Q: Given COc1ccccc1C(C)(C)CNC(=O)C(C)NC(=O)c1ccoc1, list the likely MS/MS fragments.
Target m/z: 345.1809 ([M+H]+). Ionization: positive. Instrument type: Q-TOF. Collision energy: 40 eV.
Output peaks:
'91.054': 17.9 <C7H7+>
'93.070': 5.7
'95.013': 91.8 <C5H3O2+>
'121.065': 100.0
'135.081': 8.5 <C9H11O+>
'138.055': 17.9 <C7H8NO2+>
'163.112': 17.2 <C11H15O+>
CCS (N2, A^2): 183.1
